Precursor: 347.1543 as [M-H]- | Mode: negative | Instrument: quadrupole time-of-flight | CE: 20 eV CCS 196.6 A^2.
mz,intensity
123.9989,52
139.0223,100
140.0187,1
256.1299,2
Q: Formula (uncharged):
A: C17H24N4O2S
Q: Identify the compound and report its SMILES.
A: CCc1nc(C2CC(O)CN2CCOc2ccc(SC)cc2)n[nH]1
